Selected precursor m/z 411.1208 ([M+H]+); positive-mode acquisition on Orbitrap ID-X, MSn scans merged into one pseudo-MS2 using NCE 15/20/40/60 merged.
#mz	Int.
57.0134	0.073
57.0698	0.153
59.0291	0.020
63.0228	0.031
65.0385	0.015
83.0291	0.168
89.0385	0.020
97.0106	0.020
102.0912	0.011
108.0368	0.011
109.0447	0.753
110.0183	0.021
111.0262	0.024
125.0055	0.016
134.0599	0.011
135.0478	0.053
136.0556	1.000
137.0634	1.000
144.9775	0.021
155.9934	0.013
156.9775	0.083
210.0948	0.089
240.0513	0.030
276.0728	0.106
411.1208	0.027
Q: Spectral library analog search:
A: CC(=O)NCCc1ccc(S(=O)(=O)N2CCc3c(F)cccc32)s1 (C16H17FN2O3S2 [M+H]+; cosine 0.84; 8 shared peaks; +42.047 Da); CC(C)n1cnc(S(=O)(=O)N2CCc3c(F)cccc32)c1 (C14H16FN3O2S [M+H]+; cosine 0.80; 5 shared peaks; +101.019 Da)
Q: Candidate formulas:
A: C19H23FN2O3S2 (+0.3 ppm), C18H23Cl2F3N2O (-1.0 ppm), C16H21F3N2O5S (+2.9 ppm); 112 CHNOPSFCl formulas within 5 ppm
Q: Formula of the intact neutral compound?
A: C19H23FN2O3S2
Q: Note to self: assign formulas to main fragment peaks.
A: 276.0728 C11H18NO3S2+; 210.0948 C11H16NOS+; 136.0556 C8H7FN+; 109.0447 C7H6F+; 57.0698 C4H9+
Q: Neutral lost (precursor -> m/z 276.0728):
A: C8H6FN
Q: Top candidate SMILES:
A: CC(C)(C)C(=O)NCCc1ccc(S(=O)(=O)N2CCc3cc(F)ccc32)s1
